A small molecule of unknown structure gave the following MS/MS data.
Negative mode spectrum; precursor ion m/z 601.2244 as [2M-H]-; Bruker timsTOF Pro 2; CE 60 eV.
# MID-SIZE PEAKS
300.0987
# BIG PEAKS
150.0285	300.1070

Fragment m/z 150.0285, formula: C4H3F3N3-. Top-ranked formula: C12H14F3N5O. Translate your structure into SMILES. Cc1nn(C)c(C)c1CC(=O)Nc1cc(C(F)(F)F)n[nH]1. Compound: N-[3-(trifluoromethyl)-1H-pyrazol-5-yl]-2-(1,3,5-trimethyl-1H-pyrazol-4-yl)acetamide.
